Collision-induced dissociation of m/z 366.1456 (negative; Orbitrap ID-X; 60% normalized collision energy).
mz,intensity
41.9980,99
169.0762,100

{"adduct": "[M+HCOO]-", "neutral_mass": "321.1477", "formula": "C19H19N3O2", "smiles": "CC(NC(=O)OCc1ccccc1)c1ncc(-c2ccccc2)[nH]1"}
